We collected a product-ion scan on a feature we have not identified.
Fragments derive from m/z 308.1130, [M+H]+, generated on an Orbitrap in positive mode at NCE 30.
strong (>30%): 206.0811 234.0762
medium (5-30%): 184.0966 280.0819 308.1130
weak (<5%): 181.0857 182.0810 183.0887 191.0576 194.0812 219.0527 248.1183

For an [M+H]+ ion, the uncharged species has mass 308.1130 - 1.0073 = 307.1057 Da.
Tolerance 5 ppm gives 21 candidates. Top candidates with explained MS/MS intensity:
C15H17NO6 +0.4 ppm, 98%
C10H18ClN5O4 +3.2 ppm, 88%
C9H18N5O5P +3.8 ppm, 91%
Since C15H17NO6 explains more fragment intensity than any rival, it was chosen (+0.4 ppm, RDBE 8).
Sub-formulas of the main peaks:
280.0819 C13H14NO6+, loss of ethylene (C2H4)
234.0762 C12H12NO4+, loss of C3H6O2 (methyl acetate or propionic acid)
206.0811 C11H12NO3+, loss of C4H6O3
Each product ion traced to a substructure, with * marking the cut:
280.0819 *OC(=O)c1cc(-c2c(OC)cc(OC)cc2OC)no1
234.0762 *c1cc(-c2c(OC)cc(OC)cc2OC)no1
The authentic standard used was ethyl 3-(2,4,6-trimethoxyphenyl)isoxazole-5-carboxylate, C15H17NO6, SMILES CCOC(=O)c1cc(-c2c(OC)cc(OC)cc2OC)no1.
